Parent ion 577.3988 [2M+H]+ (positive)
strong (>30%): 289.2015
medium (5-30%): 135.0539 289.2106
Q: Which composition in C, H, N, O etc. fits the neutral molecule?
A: C16H24N4O
Q: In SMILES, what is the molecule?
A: C1CNCCC12CC(C)N(C(=O)c1c[nH]c(C3CC3)n1)C2
Q: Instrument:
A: Bruker timsTOF Pro 2
Q: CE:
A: 60 eV
Q: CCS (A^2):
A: 256.6
